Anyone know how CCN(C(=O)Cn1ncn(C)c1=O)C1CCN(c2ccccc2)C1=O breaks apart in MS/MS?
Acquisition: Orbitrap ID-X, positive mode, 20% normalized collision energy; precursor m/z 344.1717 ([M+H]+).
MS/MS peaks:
intense (> 30 %) at m/z 112.0503 [C4H6N3O+], 140.0452 [C5H6N3O2+], 205.1334 [C12H17N2O+].
moderate (5–30 %) at m/z 72.0806 [C4H10N+], 217.1335 [C13H17N2O+], 326.1609 [C17H20N5O2+], 344.1713 [C17H22N5O3+].
faint (≤ 5 %) at m/z 255.1237.
